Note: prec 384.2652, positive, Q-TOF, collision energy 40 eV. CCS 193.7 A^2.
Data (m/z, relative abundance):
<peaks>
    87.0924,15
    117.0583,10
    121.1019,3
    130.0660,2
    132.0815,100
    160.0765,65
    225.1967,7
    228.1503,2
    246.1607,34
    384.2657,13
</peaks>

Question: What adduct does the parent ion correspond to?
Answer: [M+H]+
Question: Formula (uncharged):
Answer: C23H33N3O2
Question: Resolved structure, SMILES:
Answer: O=C(CCC1CCCCC1)N1CCN(C(=O)C2CCCc3cccnc32)CC1
